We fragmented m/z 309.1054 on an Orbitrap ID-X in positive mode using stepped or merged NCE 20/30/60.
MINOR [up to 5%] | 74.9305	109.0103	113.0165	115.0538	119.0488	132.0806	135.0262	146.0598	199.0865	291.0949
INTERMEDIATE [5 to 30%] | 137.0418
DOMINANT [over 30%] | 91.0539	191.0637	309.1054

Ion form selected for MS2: [M+H]+. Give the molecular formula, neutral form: C18H16N2OS. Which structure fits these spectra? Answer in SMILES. O=C(Cc1ccccc1)Nc1ncc(Cc2ccccc2)s1.
